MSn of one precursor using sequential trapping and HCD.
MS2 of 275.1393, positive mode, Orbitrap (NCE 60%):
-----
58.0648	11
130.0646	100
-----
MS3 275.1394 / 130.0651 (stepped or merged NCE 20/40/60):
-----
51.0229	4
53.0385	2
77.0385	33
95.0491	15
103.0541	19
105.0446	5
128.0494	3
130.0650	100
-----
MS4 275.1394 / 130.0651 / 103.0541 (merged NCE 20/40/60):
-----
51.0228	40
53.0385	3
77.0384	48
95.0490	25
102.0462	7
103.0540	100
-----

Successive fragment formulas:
C15H19N2O3+, minus C6H11NO3 gives C9H8N+, minus CHN gives C8H7+
1. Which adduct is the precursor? [M+H]+
2. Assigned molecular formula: C15H18N2O3
3. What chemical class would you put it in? Carboxylic acids and derivatives / Amino acids, peptides, and analogues
4. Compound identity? 2-{[3-(1H-indol-3-yl)propanoyl]amino}butanoic acid
5. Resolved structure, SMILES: CCC(NC(=O)CCc1c[nH]c2ccccc12)C(=O)O
